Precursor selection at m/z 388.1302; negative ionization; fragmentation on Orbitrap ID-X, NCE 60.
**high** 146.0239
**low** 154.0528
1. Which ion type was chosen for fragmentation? [M+HCOO]-
2. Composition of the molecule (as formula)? C21H17N3O2
3. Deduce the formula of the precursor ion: C22H18N3O4-
4. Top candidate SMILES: c12ccc(C#N)cc1c(CCCCN1C(=O)c3ccccc3C1=O)c[nH]2
